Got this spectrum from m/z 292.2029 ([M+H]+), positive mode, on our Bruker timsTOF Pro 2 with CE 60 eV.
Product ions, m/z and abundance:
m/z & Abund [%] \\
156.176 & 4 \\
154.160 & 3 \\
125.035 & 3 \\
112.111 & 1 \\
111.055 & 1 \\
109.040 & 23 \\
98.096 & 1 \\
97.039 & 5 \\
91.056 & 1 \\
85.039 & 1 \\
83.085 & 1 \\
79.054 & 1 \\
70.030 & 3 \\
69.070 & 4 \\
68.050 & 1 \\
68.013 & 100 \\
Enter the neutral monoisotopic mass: 291.1947
Give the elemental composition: C16H25N3O2
Number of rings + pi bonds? 6
Give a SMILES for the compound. Cc1nc(C(=O)N2CCC(CCC(C)C)CC2)cc(=O)[nH]1
